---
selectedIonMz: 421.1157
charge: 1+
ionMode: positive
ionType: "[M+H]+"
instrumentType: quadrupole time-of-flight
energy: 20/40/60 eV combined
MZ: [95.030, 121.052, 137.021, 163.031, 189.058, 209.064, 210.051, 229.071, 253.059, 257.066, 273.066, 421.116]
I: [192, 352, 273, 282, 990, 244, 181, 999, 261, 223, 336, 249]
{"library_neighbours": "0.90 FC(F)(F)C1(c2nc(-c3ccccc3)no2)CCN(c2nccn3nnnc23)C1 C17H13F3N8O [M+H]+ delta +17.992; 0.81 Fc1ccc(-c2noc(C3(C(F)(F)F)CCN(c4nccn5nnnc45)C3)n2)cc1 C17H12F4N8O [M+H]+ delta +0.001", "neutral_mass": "420.1070", "formula": "C17H12F4N8O", "precursor_ion": "C17H13F4N8O+", "rdbe": "14", "smiles": "Fc1cccc(-c2noc(C3(C(F)(F)F)CCN(c4nccn5nnnc45)C3)n2)c1"}
